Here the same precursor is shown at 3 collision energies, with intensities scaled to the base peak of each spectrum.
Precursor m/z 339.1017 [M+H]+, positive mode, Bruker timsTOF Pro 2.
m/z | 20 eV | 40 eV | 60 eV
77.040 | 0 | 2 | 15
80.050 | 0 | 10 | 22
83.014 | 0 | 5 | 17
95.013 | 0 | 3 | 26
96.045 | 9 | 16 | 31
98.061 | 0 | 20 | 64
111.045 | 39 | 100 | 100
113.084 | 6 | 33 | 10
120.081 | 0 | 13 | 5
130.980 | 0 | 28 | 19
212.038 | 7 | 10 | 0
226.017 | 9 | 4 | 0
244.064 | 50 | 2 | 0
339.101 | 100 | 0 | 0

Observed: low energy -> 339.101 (C15H19N2O5S+) base peak; high energy -> 111.045 (C6H7O2+) base peak.
Formula: C15H18N2O5S. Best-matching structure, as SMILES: COC1CC(COc2cccnc2)N(S(=O)(=O)c2ccco2)C1.
